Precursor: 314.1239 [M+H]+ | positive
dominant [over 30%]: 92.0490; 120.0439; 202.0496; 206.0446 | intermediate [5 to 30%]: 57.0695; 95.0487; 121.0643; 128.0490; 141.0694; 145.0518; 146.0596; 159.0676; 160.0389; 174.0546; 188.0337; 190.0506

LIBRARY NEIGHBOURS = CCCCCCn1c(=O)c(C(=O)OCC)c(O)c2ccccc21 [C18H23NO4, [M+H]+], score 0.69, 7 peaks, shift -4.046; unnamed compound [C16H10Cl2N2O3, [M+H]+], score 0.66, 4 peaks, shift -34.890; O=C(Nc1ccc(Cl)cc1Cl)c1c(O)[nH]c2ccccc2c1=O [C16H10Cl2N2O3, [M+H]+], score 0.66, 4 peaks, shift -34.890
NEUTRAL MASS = 313.1175
CANDIDATE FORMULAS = C9H16N9O2P (+0.5 ppm), C15H23NO2S2 (-1.3 ppm), C10H24ClN5S2 (+1.5 ppm), C15H15N5O3 (-2.8 ppm); 18 CHNOPSFCl formulas within 5 ppm
FORMULA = C15H15N5O3
PRECURSOR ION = C15H16N5O3+
FRAGMENTS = 206.0446 C11H4N5+; 202.0496 C11H8NO3+; 188.0337 C10H6NO3+; 174.0546 C10H8NO2+; 57.0695 C4H9+
RDBE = 11
GROUPS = ketone, benzene ring, pyridine
SMILES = c12ccccc1n(CCCC)c(=O)c(C(=O)c1nn[nH]n1)c2O
INSTRUMENT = Orbitrap ID-X
COLLISION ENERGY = NCE 60
